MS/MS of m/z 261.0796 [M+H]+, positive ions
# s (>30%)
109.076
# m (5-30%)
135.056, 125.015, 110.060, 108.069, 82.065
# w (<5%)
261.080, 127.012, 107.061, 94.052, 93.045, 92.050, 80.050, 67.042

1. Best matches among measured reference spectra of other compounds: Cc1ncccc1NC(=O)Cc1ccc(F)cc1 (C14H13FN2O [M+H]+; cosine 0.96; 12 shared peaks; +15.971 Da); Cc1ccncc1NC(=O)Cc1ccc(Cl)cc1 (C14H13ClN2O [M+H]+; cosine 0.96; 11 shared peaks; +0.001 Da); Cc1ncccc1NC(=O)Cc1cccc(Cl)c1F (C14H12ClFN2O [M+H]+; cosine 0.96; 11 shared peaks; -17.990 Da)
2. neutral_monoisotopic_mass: 260.0716
3. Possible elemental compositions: C11H14ClFN2O2 (-1.8 ppm), C14H13ClN2O (+2.6 ppm), C6H11F3N4O4 (-3.5 ppm); 30 CHNOPSFCl formulas within 10 ppm
4. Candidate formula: C14H13ClN2O
5. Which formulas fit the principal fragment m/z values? 135.056 C7H7N2O+; 125.015 C7H6Cl+; 109.076 C6H9N2+; 108.069 C6H8N2+; 92.050 C6H6N+
6. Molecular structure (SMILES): Cc1ncccc1NC(=O)Cc1ccc(Cl)cc1
7. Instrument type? Bruker timsTOF Pro 2
8. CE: 40 eV
9. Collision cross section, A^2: 160.9
